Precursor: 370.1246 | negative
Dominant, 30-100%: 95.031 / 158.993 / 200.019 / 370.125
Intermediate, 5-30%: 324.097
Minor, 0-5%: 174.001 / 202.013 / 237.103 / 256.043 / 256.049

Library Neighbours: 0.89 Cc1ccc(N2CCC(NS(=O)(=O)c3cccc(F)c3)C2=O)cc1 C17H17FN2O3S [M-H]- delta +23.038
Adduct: [M-H]-
Formula: C16H22FN3O4S
Smiles: CN(CC)C(=O)CNC(=O)C1CCCN1S(=O)(=O)c1ccc(F)cc1
Name: N-ethyl-2-{[1-(4-fluorobenzenesulfonyl)pyrrolidin-2-yl]formamido}-N-methylacetamide
Instrument: Bruker timsTOF Pro 2
Collision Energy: stepped 20/40/60 eV
Ccs: 180.1
